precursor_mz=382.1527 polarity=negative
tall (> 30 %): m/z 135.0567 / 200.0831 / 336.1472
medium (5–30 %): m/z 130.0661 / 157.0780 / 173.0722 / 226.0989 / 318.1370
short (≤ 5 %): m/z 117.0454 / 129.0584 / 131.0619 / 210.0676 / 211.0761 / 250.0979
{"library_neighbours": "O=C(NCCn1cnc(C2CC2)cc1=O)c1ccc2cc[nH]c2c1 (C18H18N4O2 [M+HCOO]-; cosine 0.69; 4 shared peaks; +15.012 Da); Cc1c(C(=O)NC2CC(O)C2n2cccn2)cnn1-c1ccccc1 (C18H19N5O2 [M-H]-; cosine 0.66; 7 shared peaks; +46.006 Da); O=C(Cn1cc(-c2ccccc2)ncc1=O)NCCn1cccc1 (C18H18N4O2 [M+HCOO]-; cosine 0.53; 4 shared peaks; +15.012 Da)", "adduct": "[M+HCOO]-", "formula": "C18H19N5O2", "precursor_ion": "C19H20N5O4-", "fragments": "336.1472 C18H18N5O2-; 318.1370 C18H16N5O-; 200.0831 C11H10N3O-; 173.0722 C10H9N2O-; 135.0567 C7H7N2O-", "smiles": "Cc1ccccc1-n1cc(C(=O)NC2CC(O)C2n2cccn2)cn1", "instrument": "Bruker timsTOF Pro 2", "collision_energy": "20/40/60 eV combined", "ccs": "194.8"}
